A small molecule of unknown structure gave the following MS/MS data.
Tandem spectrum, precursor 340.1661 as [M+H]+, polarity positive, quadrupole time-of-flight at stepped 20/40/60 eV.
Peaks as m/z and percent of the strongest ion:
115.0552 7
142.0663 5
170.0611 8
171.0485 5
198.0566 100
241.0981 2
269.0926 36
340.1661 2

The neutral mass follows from [M+H]+ as 340.1661 - 1.0073 = 339.1588 Da.
Within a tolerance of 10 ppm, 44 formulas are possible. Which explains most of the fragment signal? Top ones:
C10H23FN7O3P +1.2 ppm, 67%
C19H21N3O3 +1.6 ppm, 74%
C9H19F2N9O3 +2.7 ppm, 70%
C14H22ClN7O +4.1 ppm, 70%
The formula C19H21N3O3 best accounts for the observed fragments, at +1.6 ppm and RDBE 11.
Sub-formulas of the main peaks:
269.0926 C15H13N2O3+, loss of pyrrolidine (C4H9N)
198.0566 C12H8NO2+, loss of C7H14N2O
170.0611 C11H8NO+, loss of C8H14N2O2
142.0663 C10H8N+, loss of C9H14N2O3
Q: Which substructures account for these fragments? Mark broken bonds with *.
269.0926 *C(=O)CN(C)C(=O)c1ccccc1Oc1cccnc1
198.0566 *C(=O)c1ccccc1Oc1cccnc1
170.0611 *c1ccccc1Oc1cccnc1
Everything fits N-methyl-N-[2-oxo-2-(pyrrolidin-1-yl)ethyl]-2-(pyridin-3-yloxy)benzamide, C19H21N3O3, SMILES CN(CC(=O)N1CCCC1)C(=O)c1ccccc1Oc1cccnc1.
